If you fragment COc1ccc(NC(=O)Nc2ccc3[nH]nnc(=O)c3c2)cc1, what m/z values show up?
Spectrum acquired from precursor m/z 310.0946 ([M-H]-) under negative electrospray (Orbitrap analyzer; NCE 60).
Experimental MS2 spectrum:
[
[132.032, 100]
[105.045, 38]
[161.046, 25]
[104.037, 11]
[41.998, 9]
[52.019, 8]
[133.040, 6]
[106.029, 5]
[107.037, 3]
[78.034, 3]
]
